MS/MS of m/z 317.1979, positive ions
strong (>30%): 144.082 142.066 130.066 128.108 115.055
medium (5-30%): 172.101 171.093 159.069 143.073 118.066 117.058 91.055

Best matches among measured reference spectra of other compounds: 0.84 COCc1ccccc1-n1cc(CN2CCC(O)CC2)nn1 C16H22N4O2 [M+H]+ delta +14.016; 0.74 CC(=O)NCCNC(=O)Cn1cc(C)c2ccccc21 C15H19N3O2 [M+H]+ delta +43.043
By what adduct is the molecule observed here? [M+H]+
Which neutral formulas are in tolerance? C14H25FN4O3 (-1.4 ppm), C17H24N4O2 (+2.2 ppm), C17H32OS2 (+3.7 ppm); 18 CHNOPSFCl formulas within 10 ppm
Assigned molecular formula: C17H24N4O2
State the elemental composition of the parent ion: C17H25N4O2+
Annotate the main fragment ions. 159.069 C8H7N4+, 128.108 C7H14NO+, 91.055 C7H7+
SMILES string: COCc1ccccc1-n1cc(CN2CC(C)OC(C)C2)nn1
Name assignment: (2R,6S)-4-({1-[2-(methoxymethyl)phenyl]-1H-1,2,3-triazol-4-yl}methyl)-2,6-dimethylmorpholine
Which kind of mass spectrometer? Bruker timsTOF Pro 2
Energy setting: 40 eV
Collision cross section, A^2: 178.8
